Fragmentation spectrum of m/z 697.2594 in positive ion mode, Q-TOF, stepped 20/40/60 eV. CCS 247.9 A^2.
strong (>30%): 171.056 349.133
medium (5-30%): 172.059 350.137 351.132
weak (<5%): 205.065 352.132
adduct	[2M+H]+
formula	C16H20N4O3S
rdbe	9
smiles	CS(=O)(=O)NC1CCN(C(=O)c2cnn(-c3ccccc3)c2)CC1
name	N-[1-(1-phenyl-1H-pyrazole-4-carbonyl)piperidin-4-yl]methanesulfonamide
